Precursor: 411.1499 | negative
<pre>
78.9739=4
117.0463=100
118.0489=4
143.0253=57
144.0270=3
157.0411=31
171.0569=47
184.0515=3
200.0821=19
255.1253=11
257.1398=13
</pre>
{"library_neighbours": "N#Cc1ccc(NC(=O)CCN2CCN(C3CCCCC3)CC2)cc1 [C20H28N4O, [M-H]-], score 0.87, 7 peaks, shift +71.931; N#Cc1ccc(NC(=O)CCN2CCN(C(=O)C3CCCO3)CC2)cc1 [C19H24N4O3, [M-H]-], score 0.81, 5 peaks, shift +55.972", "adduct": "[M-H]-", "neutral_mass": "412.1569", "candidate_formulas": "C22H30Cl2O3 (-0.1 ppm), C21H24N4O3S (+0.6 ppm), C29H20N2O (-0.9 ppm), C18H30F2O4S2 (+4.4 ppm); 158 CHNOPSFCl formulas within 10 ppm", "formula": "C21H24N4O3S", "precursor_ion": "C21H23N4O3S-", "rdbe": "12", "smiles": "N#Cc1ccc(NC(=O)CCN2CCN(S(=O)(=O)Cc3ccccc3)CC2)cc1", "instrument": "Bruker timsTOF Pro 2", "collision_energy": "60 eV", "ccs": "194.1"}
